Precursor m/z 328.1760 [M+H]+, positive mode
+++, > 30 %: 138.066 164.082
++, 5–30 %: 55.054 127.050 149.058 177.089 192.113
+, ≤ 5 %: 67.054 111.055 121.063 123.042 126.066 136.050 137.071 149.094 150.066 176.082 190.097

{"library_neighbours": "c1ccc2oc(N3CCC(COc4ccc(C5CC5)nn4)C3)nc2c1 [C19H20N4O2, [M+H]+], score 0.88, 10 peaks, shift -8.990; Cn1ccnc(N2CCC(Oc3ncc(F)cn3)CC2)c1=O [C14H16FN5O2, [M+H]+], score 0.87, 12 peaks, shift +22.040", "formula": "C17H21N5O2", "precursor_ion": "C17H22N5O2+", "fragments": "192.113 C10H14N3O+; 164.082 C8H10N3O+; 138.066 C6H8N3O+", "smiles": "COc1cnc(N2CCC(COc3ccc(C4CC4)nn3)C2)nc1", "instrument": "Orbitrap ID-X", "collision_energy": "NCE 60"}
